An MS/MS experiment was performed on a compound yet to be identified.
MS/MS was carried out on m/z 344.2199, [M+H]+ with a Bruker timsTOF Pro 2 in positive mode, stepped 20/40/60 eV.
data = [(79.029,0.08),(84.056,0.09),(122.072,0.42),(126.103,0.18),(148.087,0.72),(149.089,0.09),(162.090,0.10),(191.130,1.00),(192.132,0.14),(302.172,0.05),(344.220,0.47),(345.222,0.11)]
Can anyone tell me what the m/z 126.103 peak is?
C6H12N3+
Neutral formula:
C17H25N7O
Output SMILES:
CC(C(=O)Nc1ccnn1C(C)C)N1CCN(c2cnccn2)CC1
